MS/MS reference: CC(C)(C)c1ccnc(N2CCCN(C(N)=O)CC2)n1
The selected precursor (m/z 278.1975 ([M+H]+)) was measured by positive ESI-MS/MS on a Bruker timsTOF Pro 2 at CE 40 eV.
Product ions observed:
148.088 86
162.104 124
163.112 196
164.119 539
177.127 169
178.135 941
190.135 128
192.151 999
218.164 74
219.161 123
231.125 73
233.140 323
235.192 92
246.149 67
261.172 417
Ion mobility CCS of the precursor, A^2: 160.8
